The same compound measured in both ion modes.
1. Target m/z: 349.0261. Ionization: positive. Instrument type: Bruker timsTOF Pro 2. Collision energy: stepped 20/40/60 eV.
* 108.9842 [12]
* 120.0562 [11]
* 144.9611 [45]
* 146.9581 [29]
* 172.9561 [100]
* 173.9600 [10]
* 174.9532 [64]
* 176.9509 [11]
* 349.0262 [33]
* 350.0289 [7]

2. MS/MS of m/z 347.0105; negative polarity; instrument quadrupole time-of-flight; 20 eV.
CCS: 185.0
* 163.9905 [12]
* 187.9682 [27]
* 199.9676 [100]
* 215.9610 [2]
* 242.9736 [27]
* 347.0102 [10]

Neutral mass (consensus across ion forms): 348.0188 from 349.0261 as [M+H]+, 348.0178 from 347.0105 as [M-H]-
Formula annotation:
C15H10Cl2N4O2
Base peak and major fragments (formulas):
from the [M+H]+ precursor, 172.9561 C7H3Cl2O+; 144.9611 C6H3Cl2+; 120.0562 C6H6N3+; 108.9842 C6H2Cl+
Elucidated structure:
O=C(NCc1nc(-c2ccccn2)no1)c1ccc(Cl)c(Cl)c1
